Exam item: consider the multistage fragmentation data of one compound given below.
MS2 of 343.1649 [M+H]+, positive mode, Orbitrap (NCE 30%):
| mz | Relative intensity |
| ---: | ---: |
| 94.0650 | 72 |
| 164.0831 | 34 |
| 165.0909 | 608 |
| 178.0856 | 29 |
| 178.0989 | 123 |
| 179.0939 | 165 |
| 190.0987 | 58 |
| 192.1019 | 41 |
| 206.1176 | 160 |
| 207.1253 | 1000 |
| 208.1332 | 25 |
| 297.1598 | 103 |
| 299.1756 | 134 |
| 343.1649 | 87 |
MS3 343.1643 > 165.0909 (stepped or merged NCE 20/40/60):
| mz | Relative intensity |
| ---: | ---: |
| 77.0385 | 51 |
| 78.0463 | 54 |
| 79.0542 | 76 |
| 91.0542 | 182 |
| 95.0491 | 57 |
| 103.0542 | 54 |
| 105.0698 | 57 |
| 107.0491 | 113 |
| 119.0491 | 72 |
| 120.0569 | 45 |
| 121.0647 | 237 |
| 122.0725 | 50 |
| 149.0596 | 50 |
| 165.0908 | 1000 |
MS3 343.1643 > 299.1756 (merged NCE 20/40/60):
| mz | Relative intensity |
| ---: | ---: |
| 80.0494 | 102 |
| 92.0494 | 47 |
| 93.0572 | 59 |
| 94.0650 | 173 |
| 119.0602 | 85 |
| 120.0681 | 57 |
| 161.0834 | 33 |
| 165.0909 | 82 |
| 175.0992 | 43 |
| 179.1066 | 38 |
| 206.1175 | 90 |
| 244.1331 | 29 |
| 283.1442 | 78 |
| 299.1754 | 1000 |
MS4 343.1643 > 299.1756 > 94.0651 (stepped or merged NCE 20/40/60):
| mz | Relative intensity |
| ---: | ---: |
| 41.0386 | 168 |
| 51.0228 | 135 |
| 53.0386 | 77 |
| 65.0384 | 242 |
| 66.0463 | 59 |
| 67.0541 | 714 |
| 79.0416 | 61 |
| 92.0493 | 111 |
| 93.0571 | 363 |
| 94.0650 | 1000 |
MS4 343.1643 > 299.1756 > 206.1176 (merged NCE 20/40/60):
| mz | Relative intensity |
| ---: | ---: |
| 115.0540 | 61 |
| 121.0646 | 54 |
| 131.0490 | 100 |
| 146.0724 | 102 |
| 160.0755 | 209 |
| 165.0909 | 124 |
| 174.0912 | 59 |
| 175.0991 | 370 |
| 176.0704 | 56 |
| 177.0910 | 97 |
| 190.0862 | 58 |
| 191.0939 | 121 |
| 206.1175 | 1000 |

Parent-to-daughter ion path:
C19H23N2O4+ -(C9H10N2O2)-> C10H13O2+
C19H23N2O4+ -(CO2)-> C18H23N2O2+ -(C12H15NO2)-> C6H8N+
C19H23N2O4+ -(CO2)-> C18H23N2O2+ -(C6H7N)-> C12H16NO2+
1. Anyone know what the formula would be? C19H22N2O4
2. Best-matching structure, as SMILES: COc1cc2c(cc1OC)CCN(C(C(=O)O)c1cccnc1)CC2
